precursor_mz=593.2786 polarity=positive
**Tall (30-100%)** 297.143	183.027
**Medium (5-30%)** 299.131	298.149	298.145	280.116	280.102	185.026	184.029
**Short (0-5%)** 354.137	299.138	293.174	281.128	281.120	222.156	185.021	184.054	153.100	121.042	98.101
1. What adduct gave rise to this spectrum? [2M+H]+
2. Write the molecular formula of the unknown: C15H21FN2OS
3. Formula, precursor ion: C30H43F2N4O2S2+
4. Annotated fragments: 297.143 C15H22FN2OS+, 183.027 C9H8FOS+
5. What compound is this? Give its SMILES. CSCc1cc(C(=O)N2CCC(N)CC2C)ccc1F
6. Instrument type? Bruker timsTOF Pro 2
7. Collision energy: 20/40/60 eV combined
8. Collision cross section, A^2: 237.1
